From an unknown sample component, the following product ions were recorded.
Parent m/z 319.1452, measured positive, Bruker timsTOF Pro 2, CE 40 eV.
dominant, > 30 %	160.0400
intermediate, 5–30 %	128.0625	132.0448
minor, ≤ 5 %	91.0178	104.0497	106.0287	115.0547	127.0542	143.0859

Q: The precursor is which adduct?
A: [M+H]+
Q: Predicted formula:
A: C20H18N2O2
Q: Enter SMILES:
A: Cc1nc2c(C(=O)N3Cc4ccccc4C4(CC4)C3)cccc2o1
Q: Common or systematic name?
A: 2'-(2-methyl-1,3-benzoxazole-4-carbonyl)-2',3'-dihydro-1'H-spiro[cyclopropane-1,4'-isoquinoline]
